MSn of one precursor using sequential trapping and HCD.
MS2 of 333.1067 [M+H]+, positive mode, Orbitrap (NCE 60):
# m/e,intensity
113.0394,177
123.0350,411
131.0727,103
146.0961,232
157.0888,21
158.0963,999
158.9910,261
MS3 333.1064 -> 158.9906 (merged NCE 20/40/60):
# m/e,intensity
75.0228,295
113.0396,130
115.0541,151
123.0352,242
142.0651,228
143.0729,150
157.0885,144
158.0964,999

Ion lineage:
C17H18FN2O2S+ -(C11H14N2)-> C6H4FO2S+
1. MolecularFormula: C17H17FN2O2S
2. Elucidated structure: S(=O)(=O)(NCc1ccc2c(c1)cc(C)n2C)c1ccc(F)cc1
